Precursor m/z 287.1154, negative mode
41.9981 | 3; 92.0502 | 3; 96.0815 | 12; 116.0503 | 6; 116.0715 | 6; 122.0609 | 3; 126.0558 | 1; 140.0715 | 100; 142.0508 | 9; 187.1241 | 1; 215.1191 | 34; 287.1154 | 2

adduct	[M-H]-
candidate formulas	C7H22ClN6O2P (-1.3 ppm), C14H16N4O3 (+1.5 ppm), C9H19F3N4OS (-1.7 ppm), C14H24O2S2 (+3.1 ppm), C11H20ClF3N2O (+3.6 ppm); 15 CHNOPSFCl formulas within 5 ppm
formula	C14H16N4O3
precursor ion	C14H15N4O3-
fragments	142.0508 C6H8NO3-, 116.0715 C5H10NO2-
diagnostic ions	41.9981 = cyanate
smiles	CC(C)C(NC(=O)c1cn(-c2ccccc2)nn1)C(=O)O
instrument	Orbitrap ID-X
collision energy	NCE 20%
